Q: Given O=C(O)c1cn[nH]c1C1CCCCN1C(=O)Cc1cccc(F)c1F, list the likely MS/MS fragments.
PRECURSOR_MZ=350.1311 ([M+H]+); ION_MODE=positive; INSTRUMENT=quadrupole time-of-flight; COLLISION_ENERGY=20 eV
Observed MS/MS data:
# Dominant [30-100%]
178.0982 350.1322 [C17H18F2N3O3+] 332.1211 [C17H16F2N3O2+]
# Intermediate [5-30%]
196.1088 179.0965 161.0720
Ion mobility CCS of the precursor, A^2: 173.4
